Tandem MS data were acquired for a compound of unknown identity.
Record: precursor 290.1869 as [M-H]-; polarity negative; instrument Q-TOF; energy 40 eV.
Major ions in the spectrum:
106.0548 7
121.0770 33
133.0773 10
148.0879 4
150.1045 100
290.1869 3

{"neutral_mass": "291.1947", "formula": "C16H25N3O2", "smiles": "CCC1OCCCC1C(=O)N1CCC(c2ncc[nH]2)CC1"}
